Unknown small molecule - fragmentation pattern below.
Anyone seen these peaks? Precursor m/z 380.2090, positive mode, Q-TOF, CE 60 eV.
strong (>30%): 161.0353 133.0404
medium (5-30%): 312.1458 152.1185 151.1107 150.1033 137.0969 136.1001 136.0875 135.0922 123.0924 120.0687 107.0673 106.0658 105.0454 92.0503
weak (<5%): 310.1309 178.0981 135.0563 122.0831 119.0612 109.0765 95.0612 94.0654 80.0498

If [M+H]+ is correct, the neutral compound is 380.2090 - 1.0073 = 379.2017 Da.
Elemental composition C21H25N5O2 (+2.4 ppm, RDBE 12), picked from 43 formulas within 10 ppm.
Identify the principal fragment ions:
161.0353 C8H5N2O2+, loss of C13H21N3
136.1001 C8H12N2+, loss of C13H14N3O2
136.0875 C7H10N3+, loss of C14H16N2O2
135.0922 C8H11N2+, loss of C13H15N3O2
133.0404 C7H5N2O+, loss of C14H21N3O
123.0924 C7H11N2+, loss of C14H15N3O2
105.0454 C6H5N2+, loss of C15H21N3O2
Portions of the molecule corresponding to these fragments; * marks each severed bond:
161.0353 *C(=O)c1ccc2c(c1)[nH]c(=O)n2*
136.1001 *Cc1ccnc(N(C)C)c1
135.0922 *Cc1ccnc(N(C)C)c1
123.0924 *c1ccnc(N(C)C)c1
The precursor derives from 1-cyclopentyl-N-{[2-(dimethylamino)pyridin-4-yl]methyl}-2-oxo-2,3-dihydro-1H-1,3-benzodiazole-5-carboxamide (C21H25N5O2), SMILES c1cc(CNC(=O)c2ccc3c(c2)[nH]c(=O)n3C2CCCC2)cc(N(C)C)n1.
